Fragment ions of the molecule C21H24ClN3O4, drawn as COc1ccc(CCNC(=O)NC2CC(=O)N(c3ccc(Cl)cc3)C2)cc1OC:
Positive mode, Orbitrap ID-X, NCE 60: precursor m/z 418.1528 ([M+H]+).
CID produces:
dominant: m/z 165.0907 [C10H13O2+]	194.0365 [C10H9ClNO+]
intermediate: m/z 130.0648 [C9H8N+]	131.0726 [C9H9N+]	138.0102 [C7H5ClN+]	150.0672	152.0258 [C8H7ClN+]	166.0416 [C9H9ClN+]
minor: m/z 105.0696 [C8H9+]	117.0570 [C8H7N+]	133.0644 [C9H9O+]	134.0722	135.0801 [C9H11O+]	159.0675	169.0525 [C8H10ClN2+]	208.0967 [C11H14NO3+]
